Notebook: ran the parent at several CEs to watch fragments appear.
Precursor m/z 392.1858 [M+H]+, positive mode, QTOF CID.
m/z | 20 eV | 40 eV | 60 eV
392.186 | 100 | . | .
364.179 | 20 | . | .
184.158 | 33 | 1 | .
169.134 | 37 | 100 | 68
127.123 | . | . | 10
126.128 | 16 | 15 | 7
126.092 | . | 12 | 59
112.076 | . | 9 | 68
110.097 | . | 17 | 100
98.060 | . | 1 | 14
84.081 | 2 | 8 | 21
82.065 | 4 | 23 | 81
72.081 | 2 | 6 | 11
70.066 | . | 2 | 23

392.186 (C19H27ClN5O2+) is most intense at low collision energy but is overtaken by 110.097 (C7H12N+) at high collision energy.
- Fragment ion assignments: 169.134 C9H17N2O+, 126.128 C8H16N+, 126.092 C7H12NO+, 112.076 C6H10NO+, 110.097 C7H12N+, 98.060 C5H8NO+, 84.081 C5H10N+, 82.065 C5H8N+
- what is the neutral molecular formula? C19H26ClN5O2
- Give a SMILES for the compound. c1c(-c2cc(OC)ccc2Cl)nnn1CC(=O)NC1CCN(C(C)C)CC1
